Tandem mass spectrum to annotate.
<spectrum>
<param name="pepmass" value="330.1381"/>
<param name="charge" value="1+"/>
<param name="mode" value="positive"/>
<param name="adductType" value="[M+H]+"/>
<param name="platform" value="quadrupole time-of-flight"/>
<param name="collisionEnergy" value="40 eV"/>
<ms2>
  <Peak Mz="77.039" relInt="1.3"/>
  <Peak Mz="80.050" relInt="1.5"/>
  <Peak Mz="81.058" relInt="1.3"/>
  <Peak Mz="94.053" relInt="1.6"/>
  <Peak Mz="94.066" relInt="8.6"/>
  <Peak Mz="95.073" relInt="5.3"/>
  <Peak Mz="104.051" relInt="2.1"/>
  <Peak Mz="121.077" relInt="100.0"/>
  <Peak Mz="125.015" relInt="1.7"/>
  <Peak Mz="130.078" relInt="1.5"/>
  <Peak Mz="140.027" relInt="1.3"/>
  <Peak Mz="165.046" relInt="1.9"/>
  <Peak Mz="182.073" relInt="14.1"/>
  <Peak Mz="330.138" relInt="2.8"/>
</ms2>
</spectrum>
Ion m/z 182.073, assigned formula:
C10H13ClN+
Molecular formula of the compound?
C18H20ClN3O
Propose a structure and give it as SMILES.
O=C(NC1(Cc2cccc(Cl)c2)CC1)C1CCCc2[nH]ncc21
